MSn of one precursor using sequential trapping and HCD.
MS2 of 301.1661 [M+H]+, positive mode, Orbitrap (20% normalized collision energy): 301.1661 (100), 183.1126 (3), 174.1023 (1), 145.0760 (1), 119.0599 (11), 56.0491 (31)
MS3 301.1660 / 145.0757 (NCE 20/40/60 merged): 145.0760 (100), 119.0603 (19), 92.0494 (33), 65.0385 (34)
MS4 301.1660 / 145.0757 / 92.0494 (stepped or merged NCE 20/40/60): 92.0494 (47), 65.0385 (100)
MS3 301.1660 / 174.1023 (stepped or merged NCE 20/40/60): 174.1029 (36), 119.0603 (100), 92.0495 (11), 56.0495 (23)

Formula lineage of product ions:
C16H21N4O2+, minus C7H12N2O2 gives C9H9N2+, minus C3H3N gives C6H6N+
C16H21N4O2+, minus C6H9NO2 gives C10H12N3+
{"formula": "C16H20N4O2", "smiles": "O=C(NC1CCOCC1)N1CC(n2cnc3ccccc32)C1"}
